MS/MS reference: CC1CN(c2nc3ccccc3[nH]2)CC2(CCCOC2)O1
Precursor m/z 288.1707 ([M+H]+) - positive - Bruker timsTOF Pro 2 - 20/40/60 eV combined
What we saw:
strong (>30%): 288.171
medium (5-30%): 97.065 133.065 146.072 174.103 204.113
weak (<5%): 118.053 132.069
